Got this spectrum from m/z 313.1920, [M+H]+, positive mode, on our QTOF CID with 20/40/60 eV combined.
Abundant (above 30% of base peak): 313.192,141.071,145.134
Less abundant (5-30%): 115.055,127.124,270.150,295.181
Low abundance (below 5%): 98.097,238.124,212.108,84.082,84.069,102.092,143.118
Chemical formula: C19H24N2O2. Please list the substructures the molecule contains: amide; alcohol; tertiary amine; benzene ring; piperazine. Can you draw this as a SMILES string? CC(O)CN1CCN(C(=O)Cc2ccc3ccccc3c2)CC1.
